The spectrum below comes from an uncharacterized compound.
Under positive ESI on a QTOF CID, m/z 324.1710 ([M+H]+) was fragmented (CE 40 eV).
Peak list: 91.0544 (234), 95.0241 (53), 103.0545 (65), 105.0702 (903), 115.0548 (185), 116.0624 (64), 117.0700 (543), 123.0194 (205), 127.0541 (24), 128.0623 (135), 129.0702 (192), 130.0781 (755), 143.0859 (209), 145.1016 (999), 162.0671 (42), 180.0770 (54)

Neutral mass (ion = [M+H]+): 324.1710 - 1.0073 = 323.1637 Da.
Only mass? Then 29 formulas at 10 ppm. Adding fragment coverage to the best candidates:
C19H21N3O2 +1.1 ppm, 99%
C16H22FN3O3 -2.5 ppm, 99%
C14H22ClN7 +3.7 ppm, 93%
C12H18FN9O +5.8 ppm, 94%
C16H25N3O2S -9.4 ppm, 99%
Fragment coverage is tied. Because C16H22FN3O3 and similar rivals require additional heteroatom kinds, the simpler C19H21N3O2 is chosen (+1.1 ppm; RDBE 11).
Identify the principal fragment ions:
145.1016 C11H13+, loss of C8H9N3O2
130.0781 C10H10+, loss of C9H12N3O2
117.0700 C9H9+, loss of C10H13N3O2
105.0702 C8H9+, loss of C11H13N3O2
91.0544 C7H7+, loss of C12H15N3O2; benzyl/tropylium
Our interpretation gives N-cyclopropyl-N-[3-(2-methylphenyl)cyclobutyl]-6-oxo-1,6-dihydropyridazine-3-carboxamide (C19H21N3O2): Cc1ccccc1C1CC(N(C(=O)c2ccc(=O)[nH]n2)C2CC2)C1
